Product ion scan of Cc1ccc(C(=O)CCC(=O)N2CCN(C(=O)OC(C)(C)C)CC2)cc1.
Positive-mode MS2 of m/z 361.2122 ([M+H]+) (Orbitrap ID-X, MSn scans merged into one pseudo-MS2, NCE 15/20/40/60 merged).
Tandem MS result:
<pre>
119.0491 100 "C8H7O+"
175.0754 93 "C11H11O2+"
91.0542 77 "C7H7+"
147.0803 37 "C10H11O+"
65.0385 37
305.1496 28 "C16H21N2O4+"
119.0601 18 "C7H7N2+"
109.0648 13 "C7H9O+"
129.0698 10 "C10H9+"
87.0915 5 "C4H11N2+"
131.0846 5
128.0620 5 "C10H8+"
117.0698 5 "C9H9+"
119.0854 4 "C9H11+"
261.1598 3 "C15H21N2O2+"
115.0542 2 "C9H7+"
</pre>
